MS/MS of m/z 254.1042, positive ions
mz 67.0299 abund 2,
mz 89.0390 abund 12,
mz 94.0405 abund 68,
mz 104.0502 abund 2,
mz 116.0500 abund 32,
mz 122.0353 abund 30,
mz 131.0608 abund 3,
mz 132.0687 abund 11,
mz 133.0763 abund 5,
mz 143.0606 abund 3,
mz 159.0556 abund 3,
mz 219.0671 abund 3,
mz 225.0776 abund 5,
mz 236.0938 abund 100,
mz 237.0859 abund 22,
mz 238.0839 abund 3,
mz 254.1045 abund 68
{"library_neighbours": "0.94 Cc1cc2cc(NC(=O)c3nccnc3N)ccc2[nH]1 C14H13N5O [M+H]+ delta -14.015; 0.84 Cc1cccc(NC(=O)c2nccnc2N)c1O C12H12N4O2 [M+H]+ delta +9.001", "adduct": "[M+H]+", "candidate_formulas": "C10H20FNOS2 (-0.4 ppm), C13H11N5O (+2.2 ppm), C12H16ClN3O (-5.0 ppm), C9H19NO5S (-5.8 ppm), C8H11F4N5 (+7.4 ppm); 14 CHNOPSFCl formulas within 10 ppm", "formula": "C13H11N5O", "fragments": "236.0938 C13H10N5+; 116.0500 C8H6N+; 94.0405 C4H4N3+", "groups": "amide; benzene ring; indole", "name": "3-amino-N-(1H-indol-5-yl)pyrazine-2-carboxamide", "smiles": "Nc1nccnc1C(=O)Nc1ccc2[nH]ccc2c1", "instrument": "Bruker timsTOF Pro 2", "collision_energy": "20/40/60 eV combined", "ccs": "162.9"}
